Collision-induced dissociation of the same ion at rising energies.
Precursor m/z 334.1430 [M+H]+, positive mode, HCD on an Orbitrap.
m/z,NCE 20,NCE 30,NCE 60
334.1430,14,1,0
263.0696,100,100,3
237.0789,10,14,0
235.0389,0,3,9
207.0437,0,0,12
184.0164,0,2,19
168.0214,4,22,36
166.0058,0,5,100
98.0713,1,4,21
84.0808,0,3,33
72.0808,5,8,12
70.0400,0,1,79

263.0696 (C12H12ClN4O+) dominates at low energy and 166.0058 (C8H5ClNO+) at high energy.
fragments: 263.0696 C12H12ClN4O+, 237.0789 C12H14ClN2O+, 207.0437 C9H8ClN4+, 168.0214 C8H7ClNO+, 166.0058 C8H5ClNO+, 98.0713 C4H8N3+, 72.0808 C4H10N+, 70.0400 C2H4N3+
formula: C16H20ClN5O
smiles: CCn1ncnc1CNc1ccc(Cl)cc1C(=O)N1CCCC1
